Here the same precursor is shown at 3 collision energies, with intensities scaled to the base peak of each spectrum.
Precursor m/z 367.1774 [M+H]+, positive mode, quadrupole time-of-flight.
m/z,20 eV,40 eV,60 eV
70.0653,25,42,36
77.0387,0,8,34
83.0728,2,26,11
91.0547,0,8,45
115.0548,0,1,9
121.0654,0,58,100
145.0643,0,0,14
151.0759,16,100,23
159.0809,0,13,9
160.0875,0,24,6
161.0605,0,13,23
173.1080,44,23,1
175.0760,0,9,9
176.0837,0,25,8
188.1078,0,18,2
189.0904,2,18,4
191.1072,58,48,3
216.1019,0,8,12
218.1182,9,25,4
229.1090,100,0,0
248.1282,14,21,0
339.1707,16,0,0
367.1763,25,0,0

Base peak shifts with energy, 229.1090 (C12H13N4O+) first, then 121.0654 (C8H9O+) at the top of the ramp.
Fragments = 248.1282 C14H18NO3+, 229.1090 C12H13N4O+, 218.1182 C13H16NO2+, 216.1019 C13H14NO2+, 191.1072 C12H15O2+, 189.0904 C12H13O2+, 188.1078 C12H14NO+, 161.0605 C10H9O2+
Formula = C20H22N4O3
Smiles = COc1ccc(C2CCCN2C(=O)Cn2nnc3ccccc32)c(OC)c1
Name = 2-(1H-1,2,3-benzotriazol-1-yl)-1-[2-(2,4-dimethoxyphenyl)pyrrolidin-1-yl]ethan-1-one
